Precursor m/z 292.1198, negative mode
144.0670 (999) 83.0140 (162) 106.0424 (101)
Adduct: [M-H]-
Formula: C15H19NO5
Fragments: 144.0670 C6H10NO3-, 106.0424 C7H6O-, 83.0140 C4H3O2-
Smiles: N1(C(=O)Cc2ccccc2OC)CCOCC1CC(=O)O
Instrument: Bruker timsTOF Pro 2
Collision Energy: 40 eV
Ccs: 167.2
